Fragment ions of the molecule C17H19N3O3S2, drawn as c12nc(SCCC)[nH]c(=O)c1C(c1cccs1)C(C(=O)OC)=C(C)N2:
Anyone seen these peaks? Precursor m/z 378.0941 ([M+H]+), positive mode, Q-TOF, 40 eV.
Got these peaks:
s >30%:
193.062 252.045 [C10H10N3O3S+]
m 5-30%:
161.035 137.070 235.019 165.067 253.053 [C10H11N3O3S+]
w <5%:
253.043 220.018 [C9H6N3O2S+] 133.039 218.054 [C10H8N3O3+] 254.042
CCS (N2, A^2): 280.2
